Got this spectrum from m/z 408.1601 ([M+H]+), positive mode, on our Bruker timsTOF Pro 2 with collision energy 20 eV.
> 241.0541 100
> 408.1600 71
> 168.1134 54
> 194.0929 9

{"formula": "C19H23ClFN5O2", "smiles": "Cc1noc(C2CCN(C(=O)NC3CCN(c4ccc(Cl)c(F)c4)C3)CC2)n1"}
